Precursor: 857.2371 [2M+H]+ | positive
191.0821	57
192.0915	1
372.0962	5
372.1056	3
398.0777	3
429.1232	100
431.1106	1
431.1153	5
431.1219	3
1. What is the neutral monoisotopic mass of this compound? 428.1154
2. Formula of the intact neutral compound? C20H20N4O5S
3. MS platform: Bruker timsTOF Pro 2
4. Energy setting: 20 eV
5. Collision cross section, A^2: 285.7
